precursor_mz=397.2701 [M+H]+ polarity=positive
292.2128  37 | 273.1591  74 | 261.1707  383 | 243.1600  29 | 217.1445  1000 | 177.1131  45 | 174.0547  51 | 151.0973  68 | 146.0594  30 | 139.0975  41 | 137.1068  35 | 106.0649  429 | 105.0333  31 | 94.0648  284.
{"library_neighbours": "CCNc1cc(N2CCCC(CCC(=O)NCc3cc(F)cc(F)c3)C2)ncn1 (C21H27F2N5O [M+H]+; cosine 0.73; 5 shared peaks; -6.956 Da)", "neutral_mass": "396.2638", "candidate_formulas": "C14H36N8O3S (-0.7 ppm), C22H40N2S2 (-1.2 ppm), C22H32N6O (-2.4 ppm); 20 CHNOPSFCl formulas within 5 ppm", "formula": "C22H32N6O", "precursor_ion": "C22H33N6O+", "fragments": "273.1591 C14H19N5O+; 261.1707 C14H21N4O+; 217.1445 C12H17N4+; 177.1131 C9H13N4+; 151.0973 C7H11N4+; 139.0975 C6H11N4+; 106.0649 C7H8N+; 94.0648 C6H8N+", "instrument": "Orbitrap ID-X", "collision_energy": "60% (normalized)"}
